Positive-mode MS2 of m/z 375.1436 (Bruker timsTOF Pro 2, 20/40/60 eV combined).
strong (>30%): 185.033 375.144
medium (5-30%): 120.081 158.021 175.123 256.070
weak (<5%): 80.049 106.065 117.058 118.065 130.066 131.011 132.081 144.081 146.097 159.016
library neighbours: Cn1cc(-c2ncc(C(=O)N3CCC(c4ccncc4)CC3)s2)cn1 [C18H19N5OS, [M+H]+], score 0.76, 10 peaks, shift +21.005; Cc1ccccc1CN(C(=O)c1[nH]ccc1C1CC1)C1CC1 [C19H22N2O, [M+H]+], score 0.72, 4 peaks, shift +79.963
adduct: [M+H]+
candidate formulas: C11H19ClF4N8 (+1.6 ppm), C19H17F3N4O (+2.3 ppm), C16H23F5O2S (+6.5 ppm), C14H24F2O9 (-6.7 ppm); 108 CHNOPSFCl formulas within 10 ppm
formula: C19H17F3N4O
smiles: Fc1cc(-c2noc(CN3CCCC(c4ccncc4)C3)n2)cc(F)c1F
